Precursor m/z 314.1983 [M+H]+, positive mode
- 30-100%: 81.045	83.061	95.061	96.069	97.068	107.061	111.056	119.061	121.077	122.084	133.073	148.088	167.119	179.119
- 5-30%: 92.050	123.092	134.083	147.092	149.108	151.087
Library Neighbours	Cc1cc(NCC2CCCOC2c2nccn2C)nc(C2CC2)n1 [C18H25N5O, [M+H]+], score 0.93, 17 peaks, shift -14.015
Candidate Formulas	C9H25ClFN9 (+1.5 ppm), C17H23N5O (+2.4 ppm), C12H23F4N5 (+6.6 ppm); 16 CHNOPSFCl formulas within 10 ppm
Formula	C17H23N5O
Smiles	Cn1ccnc1C1OCCCC1CNc1ccnc(C2CC2)n1
Name	2-cyclopropyl-N-{[(2R,3S)-2-(1-methyl-1H-imidazol-2-yl)oxan-3-yl]methyl}pyrimidin-4-amine
Instrument	Bruker timsTOF Pro 2
Collision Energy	60 eV
Ccs	178.2
